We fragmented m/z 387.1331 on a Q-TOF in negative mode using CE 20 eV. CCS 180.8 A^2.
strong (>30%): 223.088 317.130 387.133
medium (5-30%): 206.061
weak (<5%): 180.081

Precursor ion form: [M-H]-
From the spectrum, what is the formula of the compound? C21H19F3N2O2
Major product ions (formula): 317.130 C20H17N2O2-, 223.088 C14H11N2O-, 206.061 C14H8NO-
Structure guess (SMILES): c12ccccc1[nH]c1c(CC(=O)N3CC4CC3CC4(O)C(F)(F)F)cccc12
